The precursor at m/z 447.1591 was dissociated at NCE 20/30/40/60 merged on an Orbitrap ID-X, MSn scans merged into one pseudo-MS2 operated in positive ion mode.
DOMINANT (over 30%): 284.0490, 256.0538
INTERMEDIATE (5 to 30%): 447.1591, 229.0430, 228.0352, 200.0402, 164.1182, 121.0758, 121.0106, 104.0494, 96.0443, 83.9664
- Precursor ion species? [M+H]+
- Candidate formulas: C18H22F4N6OS (+1.4 ppm), C23H22N6O2S (-1.5 ppm), C19H25ClF2N4O4 (-3.2 ppm); 127 CHNOPSFCl formulas within 5 ppm
- Which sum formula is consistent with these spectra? C23H22N6O2S
- For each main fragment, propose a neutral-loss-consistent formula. 284.0490 C14H10N3O2S+; 256.0538 C13H10N3OS+; 164.1182 C9H14N3+; 121.0758 C7H9N2+; 104.0494 C7H6N+
- What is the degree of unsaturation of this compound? 16
- Please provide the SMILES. Cc1nn(CC(=O)N2CCN(c3ccccn3)CC2)c(=O)c2nc(-c3ccccc3)sc12
- So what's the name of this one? 7-METHYL-5-{2-OXO-2-[4-(PYRIDIN-2-YL)PIPERAZIN-1-YL]ETHYL}-2-PHENYL-4H,5H-[1,3]THIAZOLO[4,5-D]PYRIDAZIN-4-ONE
